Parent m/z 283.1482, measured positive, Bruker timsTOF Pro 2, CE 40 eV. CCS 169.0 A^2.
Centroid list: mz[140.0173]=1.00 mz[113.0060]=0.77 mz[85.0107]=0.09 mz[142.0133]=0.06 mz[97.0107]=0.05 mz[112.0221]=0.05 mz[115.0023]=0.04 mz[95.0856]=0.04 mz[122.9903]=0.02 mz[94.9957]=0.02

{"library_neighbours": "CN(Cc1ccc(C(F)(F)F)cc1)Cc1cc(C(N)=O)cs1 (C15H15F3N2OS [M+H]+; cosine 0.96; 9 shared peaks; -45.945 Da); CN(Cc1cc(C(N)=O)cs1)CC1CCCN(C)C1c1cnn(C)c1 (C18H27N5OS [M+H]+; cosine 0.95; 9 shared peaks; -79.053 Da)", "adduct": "[M+H]+", "formula": "C14H22N2O2S", "fragments": "140.0173 C6H6NOS+, 113.0060 C5H5OS+, 112.0221 C5H6NS+, 97.0107 C5H5S+, 85.0107 C4H5S+", "rdbe": "5", "smiles": "COC1CCCCCC1NCc1cc(C(N)=O)cs1"}
